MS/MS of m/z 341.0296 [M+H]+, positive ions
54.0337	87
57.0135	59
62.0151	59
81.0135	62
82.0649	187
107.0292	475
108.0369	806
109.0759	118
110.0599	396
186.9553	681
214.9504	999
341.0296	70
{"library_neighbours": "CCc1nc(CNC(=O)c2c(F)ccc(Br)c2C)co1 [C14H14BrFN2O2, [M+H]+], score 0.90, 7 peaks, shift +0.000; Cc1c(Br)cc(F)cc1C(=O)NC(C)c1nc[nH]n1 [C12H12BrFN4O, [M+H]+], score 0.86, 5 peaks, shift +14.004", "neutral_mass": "340.0223", "formula": "C14H14BrFN2O2", "groups": "amide; benzene ring; aryl fluoride; aryl bromide", "smiles": "CCc1nc(CNC(=O)c2cc(F)cc(Br)c2C)co1", "instrument": "Orbitrap ID-X, MSn scans merged into one pseudo-MS2", "collision_energy": "stepped or merged NCE 20/30/40/60"}
